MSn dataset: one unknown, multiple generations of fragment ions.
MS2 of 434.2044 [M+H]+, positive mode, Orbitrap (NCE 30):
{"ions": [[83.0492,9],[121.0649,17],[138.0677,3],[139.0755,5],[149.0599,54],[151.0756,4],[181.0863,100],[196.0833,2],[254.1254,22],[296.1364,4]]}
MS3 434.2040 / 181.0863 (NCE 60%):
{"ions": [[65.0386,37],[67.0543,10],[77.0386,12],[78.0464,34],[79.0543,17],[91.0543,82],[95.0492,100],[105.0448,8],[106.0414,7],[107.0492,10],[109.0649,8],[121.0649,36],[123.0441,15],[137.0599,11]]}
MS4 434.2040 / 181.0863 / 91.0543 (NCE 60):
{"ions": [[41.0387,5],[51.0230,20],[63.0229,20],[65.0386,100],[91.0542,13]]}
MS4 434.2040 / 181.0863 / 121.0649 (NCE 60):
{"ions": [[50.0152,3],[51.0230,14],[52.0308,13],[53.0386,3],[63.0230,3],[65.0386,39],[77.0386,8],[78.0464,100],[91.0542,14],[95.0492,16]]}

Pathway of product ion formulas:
C20H28N5O6+, minus C10H15N5O3 gives C10H13O3+, minus C3H6O3 gives C7H7+
C20H28N5O6+, minus C10H15N5O3 gives C10H13O3+, minus C2H4O2 gives C8H9O+
1. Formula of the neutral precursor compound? C20H27N5O6
2. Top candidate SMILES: COCCn1c(NC(CO)c2ccc(OC)c(OC)c2)nc2c1c(=O)n(C)c(=O)n2C
3. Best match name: Sdz mks 492
